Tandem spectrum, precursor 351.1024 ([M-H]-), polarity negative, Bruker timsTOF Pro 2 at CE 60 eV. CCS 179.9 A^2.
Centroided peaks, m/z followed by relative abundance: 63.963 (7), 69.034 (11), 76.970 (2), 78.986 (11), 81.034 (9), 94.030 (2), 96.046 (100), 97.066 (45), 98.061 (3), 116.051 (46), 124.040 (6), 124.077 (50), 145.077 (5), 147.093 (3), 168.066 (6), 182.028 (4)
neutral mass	352.1093
precursor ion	C16H19N2O5S-
fragments	124.077 C7H10NO-; 116.051 C8H6N-; 96.046 C5H6NO-
formula	C16H20N2O5S
rdbe	8
groups	carboxylic acid, amide, aniline nitrogen, sulfonamide, benzene ring
smiles	CS(=O)(=O)N1CCN(C(=O)C2CC(C(=O)O)C2)Cc2ccccc21
